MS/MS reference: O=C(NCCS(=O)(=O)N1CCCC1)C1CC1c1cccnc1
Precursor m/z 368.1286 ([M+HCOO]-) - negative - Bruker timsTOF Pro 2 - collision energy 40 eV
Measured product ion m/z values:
<pre>
63.9617 = 3 = O2S-
64.9697 = 3 = HO2S-
78.9846 = 5 = CH3O2S-
134.0281 = 100 = C4H8NO2S-
148.0432 = 11 = C5H10NO2S-
203.0811 = 3
</pre>
Collision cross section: 193.2
